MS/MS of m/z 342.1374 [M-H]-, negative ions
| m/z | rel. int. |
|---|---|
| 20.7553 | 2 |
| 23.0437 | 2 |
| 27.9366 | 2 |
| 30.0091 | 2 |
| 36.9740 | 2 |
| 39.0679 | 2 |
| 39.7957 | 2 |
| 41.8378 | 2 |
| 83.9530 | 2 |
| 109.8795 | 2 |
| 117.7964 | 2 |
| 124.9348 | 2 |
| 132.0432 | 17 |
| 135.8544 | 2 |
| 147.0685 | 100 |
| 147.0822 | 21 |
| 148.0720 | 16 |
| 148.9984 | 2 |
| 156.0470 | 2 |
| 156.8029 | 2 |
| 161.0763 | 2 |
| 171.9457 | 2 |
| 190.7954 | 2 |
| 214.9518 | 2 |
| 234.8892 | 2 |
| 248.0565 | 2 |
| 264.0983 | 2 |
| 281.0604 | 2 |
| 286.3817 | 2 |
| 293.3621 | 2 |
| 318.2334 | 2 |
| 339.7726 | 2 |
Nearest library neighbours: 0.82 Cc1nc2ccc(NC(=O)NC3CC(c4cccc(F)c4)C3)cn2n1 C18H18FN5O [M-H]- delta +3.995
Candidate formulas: C17H18FN5O2 (+0.7 ppm), C9H25N7O3S2 (-3.9 ppm), C10H23F2N7S2 (+6.5 ppm), C11H23ClFN5O4 (+7.0 ppm), C12H16F3N9 (-9.9 ppm); 48 CHNOPSFCl formulas within 10 ppm
Molecular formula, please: C17H18FN5O2
Candidate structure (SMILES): COc1ccc(C(C)NC(=O)Nc2ccc3nc(C)nn3c2)cc1F
Instrument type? Bruker timsTOF Pro 2
Energy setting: 20 eV
Collision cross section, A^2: 198.9
